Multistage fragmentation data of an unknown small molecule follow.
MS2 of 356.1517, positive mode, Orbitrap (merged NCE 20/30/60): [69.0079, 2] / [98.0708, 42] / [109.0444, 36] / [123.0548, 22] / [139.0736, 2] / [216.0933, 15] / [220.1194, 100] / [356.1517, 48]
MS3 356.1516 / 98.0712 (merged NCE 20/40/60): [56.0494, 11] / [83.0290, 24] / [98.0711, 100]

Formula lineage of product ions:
C18H19FN5O2+, minus C14H11FN2O2 gives C4H8N3+
1. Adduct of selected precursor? [M+H]+
2. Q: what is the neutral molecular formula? C18H18FN5O2
3. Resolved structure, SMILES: Cc1cc(NC(=O)Cc2ccc(F)cc2)n(-c2nc(=O)c(C)c(C)[nH]2)n1
